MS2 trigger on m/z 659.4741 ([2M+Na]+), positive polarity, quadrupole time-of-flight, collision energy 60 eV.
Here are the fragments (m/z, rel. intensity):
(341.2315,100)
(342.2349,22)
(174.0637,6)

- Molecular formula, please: C18H30N4O
- Fragment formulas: 341.2315 C18H30N4NaO+; 174.0637 C7H9N3NaO+
- Identify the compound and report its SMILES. CC(NC(=O)N1CCCC2(CCCCC2)CC1)c1ccn(C)n1
